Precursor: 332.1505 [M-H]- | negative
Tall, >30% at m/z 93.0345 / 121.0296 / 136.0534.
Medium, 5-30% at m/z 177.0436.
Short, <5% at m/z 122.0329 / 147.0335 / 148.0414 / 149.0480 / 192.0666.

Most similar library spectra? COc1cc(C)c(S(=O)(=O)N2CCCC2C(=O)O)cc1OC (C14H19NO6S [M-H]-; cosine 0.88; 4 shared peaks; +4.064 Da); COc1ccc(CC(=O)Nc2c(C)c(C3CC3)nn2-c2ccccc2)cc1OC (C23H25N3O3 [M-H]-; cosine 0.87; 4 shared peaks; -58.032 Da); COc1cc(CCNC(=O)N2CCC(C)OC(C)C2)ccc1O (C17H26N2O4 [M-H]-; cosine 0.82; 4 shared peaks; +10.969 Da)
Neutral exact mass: 333.1576
Q: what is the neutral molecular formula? C18H23NO5
Report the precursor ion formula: C18H22NO5-
Q: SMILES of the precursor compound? COc1cc(C)c(C(=O)N2CC3CCCC3(C(=O)O)C2)cc1OC
MS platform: Bruker timsTOF Pro 2
Energy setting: 60 eV
CCS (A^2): 193.9
